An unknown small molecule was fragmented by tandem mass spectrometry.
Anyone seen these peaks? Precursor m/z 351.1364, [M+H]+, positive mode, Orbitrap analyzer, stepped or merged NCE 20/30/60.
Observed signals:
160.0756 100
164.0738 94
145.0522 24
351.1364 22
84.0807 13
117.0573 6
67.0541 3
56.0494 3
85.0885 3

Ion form [M+H]+; neutral M computed as 351.1364 - 1.0073 = 350.1291.
Got 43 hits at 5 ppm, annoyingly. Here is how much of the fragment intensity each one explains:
C11H23N6O3PS +0.4 ppm, 100%
C10H19FN8O3S +1.8 ppm, 100%
C17H22N2O4S -2.6 ppm, 100%
C15H16F2N6O2 -3.3 ppm, 100%
C15H21F3N2O2S +4.4 ppm, 100%
The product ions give C17H22N2O4S and C15H16F2N6O2 the same support; formula: C17H22N2O4S (-2.6 ppm, RDBE 8).
Candidate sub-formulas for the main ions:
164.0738 C6H14NO2S+, loss of C11H9NO2
160.0756 C10H10NO+, loss of C7H13NO3S
145.0522 C9H7NO+, loss of C8H16NO3S
117.0573 C8H7N+, loss of C9H16NO4S
84.0807 C5H10N+, loss of C12H13NO4S
67.0541 C5H7+, loss of C12H16N2O4S
Fragment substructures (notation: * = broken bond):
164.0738 *N1CCC(CS(C)(=O)=O)C1
160.0756 *Cc1c[nH]c2ccc(OC)cc12
145.0522 *c1c[nH]c2ccc(OC)cc12
117.0573 *c1ccc2[nH]cc(*)c2c1
Our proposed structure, COc1ccc2[nH]cc(CC(=O)N3CCC(CS(C)(=O)=O)C3)c2c1, matches the formula C17H22N2O4S.
